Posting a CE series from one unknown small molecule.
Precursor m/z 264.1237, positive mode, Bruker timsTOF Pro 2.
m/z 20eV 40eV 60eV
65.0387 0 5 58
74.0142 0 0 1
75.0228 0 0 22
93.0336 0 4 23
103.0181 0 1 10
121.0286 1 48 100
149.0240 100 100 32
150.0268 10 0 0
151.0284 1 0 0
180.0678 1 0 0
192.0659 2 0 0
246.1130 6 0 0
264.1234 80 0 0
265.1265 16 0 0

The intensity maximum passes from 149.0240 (C8H5O3+) at low energy to 121.0286 (C7H5O2+) at high energy.
{"adduct": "[M+H]+", "fragments": "149.0240 C8H5O3+; 121.0286 C7H5O2+; 93.0336 C6H5O+; 75.0228 C6H3+; 65.0387 C5H5+", "formula": "C14H17NO4", "smiles": "C1OCCC1CN(C)C(=O)c1cccc(C(=O)O)c1", "name": "3-{methyl[(oxolan-3-yl)methyl]carbamoyl}benzoic acid"}
